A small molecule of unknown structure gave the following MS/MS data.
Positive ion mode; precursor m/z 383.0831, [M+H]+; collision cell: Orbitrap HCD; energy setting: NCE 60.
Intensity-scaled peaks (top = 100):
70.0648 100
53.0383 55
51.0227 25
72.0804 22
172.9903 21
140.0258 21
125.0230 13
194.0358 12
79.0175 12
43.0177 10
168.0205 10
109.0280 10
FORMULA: C17H19ClN2O4S
SMILES: Cc1ccc(Cl)cc1NC(=O)c1cc(S(=O)(=O)N2CCCC2)c(C)o1
